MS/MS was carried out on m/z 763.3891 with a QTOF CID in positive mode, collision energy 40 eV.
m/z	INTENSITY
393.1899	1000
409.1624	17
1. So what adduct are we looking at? [2M+Na]+
2. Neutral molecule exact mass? 370.2005
3. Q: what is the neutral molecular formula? C20H26N4O3
